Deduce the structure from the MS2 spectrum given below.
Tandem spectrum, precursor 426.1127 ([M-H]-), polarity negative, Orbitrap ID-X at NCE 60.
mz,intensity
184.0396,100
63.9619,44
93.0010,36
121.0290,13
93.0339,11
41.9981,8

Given [M-H]-, one obtains M = 426.1127 + 1.0073 = 427.1200 Da.
Elemental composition C21H21N3O5S (-0.5 ppm, RDBE 13), picked from 108 formulas within 5 ppm.
Major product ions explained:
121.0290 C7H5O2-, loss of C14H15N3O3S
93.0339 C6H5O-, loss of C15H15N3O4S
93.0010 C2H5O2S-, loss of C19H15N3O3
63.9619 O2S-, loss of C21H20N3O3
41.9981 CNO-, loss of C20H20N2O4S; cyanate
Putative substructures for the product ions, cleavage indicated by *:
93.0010 *S(=O)(=O)CC
Answer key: N-(4-(6-(ethylsulfonyl)pyridazin-3-yl)phenyl)-2,6-dimethoxybenzamide (C21H21N3O5S); SMILES CCS(=O)(=O)c1ccc(-c2ccc(NC(=O)c3c(OC)cccc3OC)cc2)nn1
